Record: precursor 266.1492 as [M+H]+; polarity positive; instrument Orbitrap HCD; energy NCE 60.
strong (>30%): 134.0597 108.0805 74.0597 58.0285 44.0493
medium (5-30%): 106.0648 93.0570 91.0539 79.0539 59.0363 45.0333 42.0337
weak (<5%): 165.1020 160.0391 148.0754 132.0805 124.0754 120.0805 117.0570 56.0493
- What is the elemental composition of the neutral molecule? C13H19N3O3
- Give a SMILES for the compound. CNC(=O)c1ccc(NC(=O)C(N)COC)c(C)c1
